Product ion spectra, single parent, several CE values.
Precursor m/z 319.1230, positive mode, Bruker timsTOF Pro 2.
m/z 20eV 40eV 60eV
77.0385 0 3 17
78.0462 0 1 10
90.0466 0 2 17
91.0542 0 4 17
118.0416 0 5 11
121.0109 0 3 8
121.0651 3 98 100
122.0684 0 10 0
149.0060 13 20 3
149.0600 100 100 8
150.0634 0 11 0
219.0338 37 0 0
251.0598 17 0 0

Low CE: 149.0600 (C9H9O2+) most intense. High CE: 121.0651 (C8H9O+) most intense.
{"adduct": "[M+H]+", "fragments": "251.0598 C10H11N4O2S+; 219.0338 C9H7N4OS+; 149.0600 C9H9O2+; 149.0060 C8H5OS+; 121.0651 C8H9O+; 118.0416 C6H4N3+; 91.0542 C7H7+; 90.0466 C7H6+", "formula": "C15H18N4O2S", "smiles": "COC(=O)c1ccc(CSc2nnnn2C2CCCC2)cc1"}
